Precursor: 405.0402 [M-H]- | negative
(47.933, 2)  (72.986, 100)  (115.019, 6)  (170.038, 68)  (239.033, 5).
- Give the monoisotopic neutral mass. 406.0478
- Candidate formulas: C14H16Cl2F4N2O3 (+0.2 ppm), C15H14ClF3N4O2S (-0.8 ppm), C17H15ClN4O4S (-6.8 ppm), C20H16F2O3S2 (-8.4 ppm); 274 CHNOPSFCl formulas within 10 ppm
- Formula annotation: C15H14ClF3N4O2S
- Which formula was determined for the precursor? C15H13ClF3N4O2S-
- Identify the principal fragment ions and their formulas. 170.038 C8H9ClNO-
- Putative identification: 1-{[4-chloro-3-(trifluoromethyl)phenyl]methyl}-3-[5-(oxolan-2-yl)-1,3,4-thiadiazol-2-yl]urea
- Enter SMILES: O=C(NCc1ccc(Cl)c(C(F)(F)F)c1)Nc1nnc(C2CCCO2)s1
- Instrument: Bruker timsTOF Pro 2
- CE: 60 eV
- CCS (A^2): 216.3
